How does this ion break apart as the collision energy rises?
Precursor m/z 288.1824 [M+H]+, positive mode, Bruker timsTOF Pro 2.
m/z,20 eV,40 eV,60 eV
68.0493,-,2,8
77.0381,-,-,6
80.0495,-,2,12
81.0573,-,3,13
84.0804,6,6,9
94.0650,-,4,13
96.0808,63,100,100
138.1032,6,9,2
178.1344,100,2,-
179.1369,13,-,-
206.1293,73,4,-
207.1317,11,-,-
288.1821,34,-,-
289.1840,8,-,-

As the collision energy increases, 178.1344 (C10H16N3+) gives way to 96.0808 (C6H10N+) as the dominant ion.
Q: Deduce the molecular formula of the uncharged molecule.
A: C15H21N5O
Q: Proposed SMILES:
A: Cc1cnn(CC2CCCN2Cc2noc(C3CC3)n2)c1
